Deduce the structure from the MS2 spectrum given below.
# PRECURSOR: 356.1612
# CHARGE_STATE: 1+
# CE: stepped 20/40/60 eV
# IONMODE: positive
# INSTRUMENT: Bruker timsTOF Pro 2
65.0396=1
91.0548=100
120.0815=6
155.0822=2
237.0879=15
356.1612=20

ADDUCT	[M+H]+
FRAGMENTS	237.0879 C11H13N2O4+; 120.0815 C8H10N+; 91.0548 C7H7+
FORMULA	C19H21N3O4
GROUPS	amide, lactam, alcohol, benzene ring
SMILES	c1ccccc1CN1CC(C(=O)N2CC(c3cc(CO)on3)C2)CC1=O
